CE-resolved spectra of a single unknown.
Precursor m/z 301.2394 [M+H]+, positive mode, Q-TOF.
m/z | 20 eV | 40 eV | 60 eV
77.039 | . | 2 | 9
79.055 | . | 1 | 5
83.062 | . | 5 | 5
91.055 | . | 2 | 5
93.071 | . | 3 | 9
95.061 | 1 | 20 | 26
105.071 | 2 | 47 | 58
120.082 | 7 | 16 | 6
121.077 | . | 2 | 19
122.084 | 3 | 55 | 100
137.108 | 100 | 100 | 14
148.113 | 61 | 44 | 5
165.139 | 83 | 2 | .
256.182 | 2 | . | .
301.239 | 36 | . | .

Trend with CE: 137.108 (C8H13N2+) dominant early, 122.084 (C7H10N2+) dominant late.
Q: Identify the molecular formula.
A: C18H28N4
Q: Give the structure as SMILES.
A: CN(C)Cc1ccccc1CNCc1c[nH]nc1C(C)(C)C
Q: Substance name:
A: [(3-tert-butyl-1H-pyrazol-4-yl)methyl]({2-[(dimethylamino)methyl]phenyl}methyl)amine
